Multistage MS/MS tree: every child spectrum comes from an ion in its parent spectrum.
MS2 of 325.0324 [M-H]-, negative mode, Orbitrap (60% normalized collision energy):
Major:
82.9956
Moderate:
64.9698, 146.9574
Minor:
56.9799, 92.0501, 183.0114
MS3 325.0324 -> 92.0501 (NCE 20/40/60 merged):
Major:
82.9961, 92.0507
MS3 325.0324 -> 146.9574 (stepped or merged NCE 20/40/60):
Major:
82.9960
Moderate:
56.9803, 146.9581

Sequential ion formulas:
C13H13N2O4S2- -(C7H7NO4S2)-> C6H6N-
C13H13N2O4S2- -(C9H10N2O2)-> C4H3O2S2-
Formula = C13H14N2O4S2
Smiles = OC(=O)C(C)N(Cc1cccnc1)S(=O)(=O)c1ccsc1
Name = 2-{N-[(pyridin-3-yl)methyl]thiophene-3-sulfonamido}propanoic acid
